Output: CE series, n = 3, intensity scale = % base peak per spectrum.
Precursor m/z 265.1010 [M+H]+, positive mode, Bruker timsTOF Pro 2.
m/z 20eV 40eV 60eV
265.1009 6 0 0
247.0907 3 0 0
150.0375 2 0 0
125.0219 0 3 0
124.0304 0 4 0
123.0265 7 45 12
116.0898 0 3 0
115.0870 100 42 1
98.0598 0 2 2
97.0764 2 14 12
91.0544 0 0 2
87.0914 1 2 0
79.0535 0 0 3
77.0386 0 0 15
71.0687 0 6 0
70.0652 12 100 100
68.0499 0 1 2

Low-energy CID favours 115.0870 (C5H11N2O+), whereas high-energy CID favours 70.0652 (C4H8N+).
Q: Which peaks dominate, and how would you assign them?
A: 123.0265 C7H7S+, 115.0870 C5H11N2O+, 97.0764 C5H9N2+, 77.0386 C6H5+, 70.0652 C4H8N+
Q: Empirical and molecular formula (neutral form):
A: C13H16N2O2S
Q: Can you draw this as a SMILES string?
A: O=C(CSc1ccccc1)NC1CCCNC1=O
Q: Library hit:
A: N-(2-oxopiperidin-3-yl)-2-(phenylsulfanyl)acetamide
